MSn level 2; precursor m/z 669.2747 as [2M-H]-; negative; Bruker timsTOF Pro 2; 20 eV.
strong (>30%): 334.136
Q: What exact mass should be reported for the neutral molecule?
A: 335.1416
Q: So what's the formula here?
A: C15H21N5O2S
Q: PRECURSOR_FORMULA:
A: C30H41N10O4S2-
